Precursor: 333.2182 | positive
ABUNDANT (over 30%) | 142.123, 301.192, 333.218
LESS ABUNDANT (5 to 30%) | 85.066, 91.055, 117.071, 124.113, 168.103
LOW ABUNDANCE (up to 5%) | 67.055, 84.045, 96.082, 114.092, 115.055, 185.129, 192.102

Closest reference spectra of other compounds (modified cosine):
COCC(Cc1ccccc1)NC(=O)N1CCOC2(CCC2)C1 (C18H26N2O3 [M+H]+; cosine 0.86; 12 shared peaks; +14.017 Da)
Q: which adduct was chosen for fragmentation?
[M+H]+
MolecularFormula:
C19H28N2O3
Determine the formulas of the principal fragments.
301.192 C18H25N2O2+, 142.123 C8H16NO+, 85.066 C5H9O+
Diagnostic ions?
91.055 = benzyl/tropylium
Which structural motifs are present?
methoxy, urea, benzene ring, morpholine
Q: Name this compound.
N-(1-methoxy-3-phenylpropan-2-yl)-6-methyl-5-oxa-8-azaspiro[3.5]nonane-8-carboxamide
Which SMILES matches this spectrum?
COCC(Cc1ccccc1)NC(=O)N1CC(C)OC2(CCC2)C1
Instrument:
Bruker timsTOF Pro 2
Which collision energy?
stepped 20/40/60 eV
